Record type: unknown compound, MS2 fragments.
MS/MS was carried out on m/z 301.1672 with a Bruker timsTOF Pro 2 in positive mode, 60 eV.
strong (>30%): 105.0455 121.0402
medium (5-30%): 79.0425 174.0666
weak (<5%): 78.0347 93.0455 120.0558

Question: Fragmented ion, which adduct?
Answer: [M+H]+
Question: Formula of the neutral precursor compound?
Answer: C16H20N4O2
Question: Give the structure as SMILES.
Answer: C(Cc1nc(-c2ccncc2)no1)C(=O)N1CCCC(C)C1
Question: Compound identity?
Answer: 1-(3-methylpiperidin-1-yl)-3-[3-(pyridin-4-yl)-1,2,4-oxadiazol-5-yl]propan-1-one
